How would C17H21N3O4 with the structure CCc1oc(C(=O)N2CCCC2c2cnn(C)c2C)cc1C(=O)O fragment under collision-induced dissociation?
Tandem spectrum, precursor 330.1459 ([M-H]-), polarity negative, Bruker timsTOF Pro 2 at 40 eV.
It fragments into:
small peaks, up to 5%: m/z 271.1297,230.1322,164.1193,136.0878,123.0690
mid-size peaks, 5 to 30%: m/z 286.1562,258.1609,190.0985,162.1033,151.0633,123.0323,78.0112
big peaks, over 30%: m/z 218.0937,138.0556,95.0615,93.0355
Ion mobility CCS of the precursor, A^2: 180.9
